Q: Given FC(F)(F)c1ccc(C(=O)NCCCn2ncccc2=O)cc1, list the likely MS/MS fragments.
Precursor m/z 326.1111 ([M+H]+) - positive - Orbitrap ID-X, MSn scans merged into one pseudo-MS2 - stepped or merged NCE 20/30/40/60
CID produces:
#1 54.034,"3" <C3H4N+>
#2 75.023,"7" <C6H3+>
#3 81.045,"5" <C4H5N2+>
#4 97.039,"9" <C4H5N2O+>
#5 109.039,"14" <C5H5N2O+>
#6 113.040,"6"
#7 123.035,"7"
#8 125.020,"4" <C7H3F2+>
#9 136.087,"4" <C7H10N3+>
#10 137.071,"37" <C7H9N2O+>
#11 145.026,"42" <C7H4F3+>
#12 163.036,"4"
#13 173.021,"100" <C8H4F3O+>
#14 173.032,"19"
#15 230.079,"86" <C11H11F3NO+>
#16 326.111,"24" <C15H15F3N3O2+>
